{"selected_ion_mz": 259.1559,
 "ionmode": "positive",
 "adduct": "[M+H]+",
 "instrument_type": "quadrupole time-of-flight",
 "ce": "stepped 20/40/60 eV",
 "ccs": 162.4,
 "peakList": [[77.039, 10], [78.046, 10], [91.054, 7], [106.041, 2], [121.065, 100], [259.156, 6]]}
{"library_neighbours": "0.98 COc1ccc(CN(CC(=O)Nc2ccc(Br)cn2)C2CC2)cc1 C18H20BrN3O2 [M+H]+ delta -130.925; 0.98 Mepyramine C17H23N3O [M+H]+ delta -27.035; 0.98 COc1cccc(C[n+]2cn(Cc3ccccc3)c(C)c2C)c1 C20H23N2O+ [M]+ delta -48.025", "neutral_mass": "258.1481", "formula": "C14H18N4O", "smiles": "COc1ccc(CNc2nnc(C3CC3)n2C)cc1", "name": "5-cyclopropyl-N-[(4-methoxyphenyl)methyl]-4-methyl-4H-1,2,4-triazol-3-amine"}
